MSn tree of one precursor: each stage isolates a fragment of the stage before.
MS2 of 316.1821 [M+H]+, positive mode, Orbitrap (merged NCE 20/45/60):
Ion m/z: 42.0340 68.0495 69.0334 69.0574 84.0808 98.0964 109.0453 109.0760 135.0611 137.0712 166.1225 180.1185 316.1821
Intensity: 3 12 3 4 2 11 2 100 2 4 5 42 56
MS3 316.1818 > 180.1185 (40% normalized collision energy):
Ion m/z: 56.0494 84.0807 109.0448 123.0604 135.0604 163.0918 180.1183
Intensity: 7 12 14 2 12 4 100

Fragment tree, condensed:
C18H23FN3O+ -(C7H8N2O)-> C11H15FN+
Formula: C18H22FN3O
Smiles: Cc1n[nH]c(C)c1CC(=O)N1CCC(c2ccccc2F)CC1
